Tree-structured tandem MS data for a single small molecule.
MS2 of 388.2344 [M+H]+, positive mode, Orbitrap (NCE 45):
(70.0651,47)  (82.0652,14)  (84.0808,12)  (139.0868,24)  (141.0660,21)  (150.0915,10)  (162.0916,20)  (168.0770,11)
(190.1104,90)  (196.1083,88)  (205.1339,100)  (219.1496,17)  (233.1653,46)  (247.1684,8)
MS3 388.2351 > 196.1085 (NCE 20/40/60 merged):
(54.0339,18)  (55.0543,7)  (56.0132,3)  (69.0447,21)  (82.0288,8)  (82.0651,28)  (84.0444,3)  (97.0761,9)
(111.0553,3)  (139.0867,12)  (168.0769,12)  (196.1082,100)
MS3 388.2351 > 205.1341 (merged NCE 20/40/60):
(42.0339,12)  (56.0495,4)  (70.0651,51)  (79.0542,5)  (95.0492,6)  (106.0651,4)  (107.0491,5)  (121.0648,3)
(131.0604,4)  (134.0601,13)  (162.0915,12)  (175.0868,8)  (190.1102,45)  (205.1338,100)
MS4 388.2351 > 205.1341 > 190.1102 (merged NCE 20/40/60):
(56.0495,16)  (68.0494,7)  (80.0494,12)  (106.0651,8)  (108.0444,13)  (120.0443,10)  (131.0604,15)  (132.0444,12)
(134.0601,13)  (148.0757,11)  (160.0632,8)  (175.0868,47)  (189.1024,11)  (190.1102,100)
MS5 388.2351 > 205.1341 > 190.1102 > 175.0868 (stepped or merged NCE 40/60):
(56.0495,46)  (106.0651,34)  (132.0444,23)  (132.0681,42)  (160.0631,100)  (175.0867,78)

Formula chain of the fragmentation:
C20H30N5O3+ -(C11H16N2O)-> C9H14N3O2+
C20H30N5O3+ -(C8H13N3O2)-> C12H17N2O+ -(CH3)-> C11H14N2O+ -(CH3)-> C10H11N2O+
Formula: C20H29N5O3
Class: Diazinanes / Piperazines
Smiles: c1cccc(N2CCN(CCCNc3cc(=O)n(C)c(=O)n3C)CC2)c1OC
Name: urapidil
